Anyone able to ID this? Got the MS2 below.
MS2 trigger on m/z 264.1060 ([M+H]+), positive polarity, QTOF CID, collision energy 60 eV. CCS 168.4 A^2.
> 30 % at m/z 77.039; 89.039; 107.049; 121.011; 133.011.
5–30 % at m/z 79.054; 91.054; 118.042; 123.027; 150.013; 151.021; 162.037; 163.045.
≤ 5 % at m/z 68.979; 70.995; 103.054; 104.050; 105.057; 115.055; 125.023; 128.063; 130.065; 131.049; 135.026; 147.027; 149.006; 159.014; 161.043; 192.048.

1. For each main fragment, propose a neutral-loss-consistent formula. 192.048 C10H10NOS+; 163.045 C9H9NS+; 162.037 C9H8NS+; 107.049 C7H7O+; 91.054 C7H7+; 89.039 C7H5+; 79.054 C6H7+; 77.039 C6H5+
2. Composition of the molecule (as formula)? C14H17NO2S
3. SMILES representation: Cc1nc(-c2ccc(OCC(C)(C)O)cc2)cs1
4. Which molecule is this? 2-methyl-1-[4-(2-methyl-1,3-thiazol-4-yl)phenoxy]propan-2-ol
